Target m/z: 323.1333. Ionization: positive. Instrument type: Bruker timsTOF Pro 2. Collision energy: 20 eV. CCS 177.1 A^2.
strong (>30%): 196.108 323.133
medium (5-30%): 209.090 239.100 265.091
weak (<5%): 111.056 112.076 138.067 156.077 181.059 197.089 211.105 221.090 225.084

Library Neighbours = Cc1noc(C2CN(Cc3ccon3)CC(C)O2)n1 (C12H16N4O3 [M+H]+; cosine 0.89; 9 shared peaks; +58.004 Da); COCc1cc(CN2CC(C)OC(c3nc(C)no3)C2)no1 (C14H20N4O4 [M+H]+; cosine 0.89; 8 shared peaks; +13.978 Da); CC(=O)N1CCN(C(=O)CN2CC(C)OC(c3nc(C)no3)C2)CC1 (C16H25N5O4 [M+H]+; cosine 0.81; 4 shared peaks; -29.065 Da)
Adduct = [M+H]+
Candidate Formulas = C13H21F2N2O3P (+0.7 ppm), C19H24Cl2 (+1.6 ppm), C12H17F3N4O3 (+2.3 ppm); 48 CHNOPSFCl formulas within 10 ppm
Formula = C12H17F3N4O3
Groups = amide; tertiary amine; morpholine; trifluoromethyl
Smiles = Cc1noc(C2CN(CC(=O)NCC(F)(F)F)CC(C)O2)n1
